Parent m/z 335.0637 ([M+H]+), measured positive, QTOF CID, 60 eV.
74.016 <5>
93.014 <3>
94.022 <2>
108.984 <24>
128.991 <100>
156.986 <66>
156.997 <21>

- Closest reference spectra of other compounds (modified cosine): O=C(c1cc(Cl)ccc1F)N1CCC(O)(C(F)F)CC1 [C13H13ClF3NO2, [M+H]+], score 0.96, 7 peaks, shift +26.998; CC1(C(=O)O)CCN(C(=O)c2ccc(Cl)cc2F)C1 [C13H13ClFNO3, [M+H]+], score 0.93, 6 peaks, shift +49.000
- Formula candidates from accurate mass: C16H9F3N2O3 (-0.3 ppm), C12H8F2N8S (+1.1 ppm), C13H16ClFN2O3S (+3.0 ppm), C11H12F2N4O4S (+5.1 ppm), C9H12FN6O5P (-8.0 ppm); 111 CHNOPSFCl formulas within 10 ppm
- Give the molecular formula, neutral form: C13H16ClFN2O3S
- Annotate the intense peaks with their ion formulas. 128.991 C6H3ClF+, 108.984 C6H2Cl+
- Functional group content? amide, sulfonamide, benzene ring, piperazine, aryl fluoride, aryl chloride
- Structural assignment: CC1CN(C(=O)c2cccc(Cl)c2F)CCN1S(C)(=O)=O
